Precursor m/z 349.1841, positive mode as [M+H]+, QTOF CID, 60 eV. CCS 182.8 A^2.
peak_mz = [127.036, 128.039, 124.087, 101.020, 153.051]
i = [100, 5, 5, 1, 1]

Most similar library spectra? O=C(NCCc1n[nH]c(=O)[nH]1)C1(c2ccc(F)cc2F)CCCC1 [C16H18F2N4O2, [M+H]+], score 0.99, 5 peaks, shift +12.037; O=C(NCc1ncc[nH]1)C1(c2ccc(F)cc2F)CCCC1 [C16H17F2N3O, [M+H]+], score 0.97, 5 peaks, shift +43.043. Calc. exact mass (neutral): 348.1762. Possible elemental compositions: C13H28N6OS2 (+0.6 ppm), C18H22F2N4O (+1.9 ppm), C14H29N4O2PS (+5.6 ppm), C8H26ClFN10S (+9.5 ppm); 45 CHNOPSFCl formulas within 10 ppm. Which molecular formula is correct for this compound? C18H22F2N4O. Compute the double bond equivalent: 9. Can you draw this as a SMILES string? Cn1ncnc1CCCNC(=O)C1(c2ccc(F)cc2F)CCCC1.
